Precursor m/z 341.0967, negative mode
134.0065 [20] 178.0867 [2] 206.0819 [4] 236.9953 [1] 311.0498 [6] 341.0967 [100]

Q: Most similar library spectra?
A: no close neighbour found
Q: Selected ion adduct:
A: [M-H]-
Q: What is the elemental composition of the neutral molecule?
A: C18H18N2O3S
Q: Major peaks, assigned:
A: 311.0498 C16H11N2O3S-; 206.0819 C11H12NO3-; 134.0065 C7H4NS-
Q: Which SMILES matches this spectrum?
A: COc1ccc(C(C)NC(=O)c2ccc3ncsc3c2)cc1OC
Q: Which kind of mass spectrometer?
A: Orbitrap ID-X
Q: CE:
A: 20% (normalized)
